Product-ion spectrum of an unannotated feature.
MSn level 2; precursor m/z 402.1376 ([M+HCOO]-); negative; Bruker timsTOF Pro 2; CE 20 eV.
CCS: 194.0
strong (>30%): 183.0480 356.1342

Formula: C20H23NO3S
Groups: amide, sulfone, benzene ring
Smiles: CCS(=O)(=O)c1cccc(CC(=O)NCc2ccc(C3CC3)cc2)c1
